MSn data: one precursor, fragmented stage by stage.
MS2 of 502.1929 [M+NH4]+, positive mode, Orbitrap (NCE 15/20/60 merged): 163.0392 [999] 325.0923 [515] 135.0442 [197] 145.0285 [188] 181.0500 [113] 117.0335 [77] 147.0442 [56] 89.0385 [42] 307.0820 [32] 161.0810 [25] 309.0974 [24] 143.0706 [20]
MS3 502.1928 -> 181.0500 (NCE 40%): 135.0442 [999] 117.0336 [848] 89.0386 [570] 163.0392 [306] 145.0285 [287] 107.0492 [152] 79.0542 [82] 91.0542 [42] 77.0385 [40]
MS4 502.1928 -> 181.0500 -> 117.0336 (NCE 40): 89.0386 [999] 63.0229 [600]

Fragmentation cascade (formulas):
C22H32NO12+ -(C13H23NO8)-> C9H9O4+ -(CH4O3)-> C8H5O+
1. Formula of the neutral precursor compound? C22H28O12
2. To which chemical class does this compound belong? Cinnamic acids and derivatives / Hydroxycinnamic acids and derivatives
3. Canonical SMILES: CC(COC1OC(COC(=O)C=Cc2ccc(O)c(O)c2)C(O)C(O)C1O)C1(O)COC(=O)C1
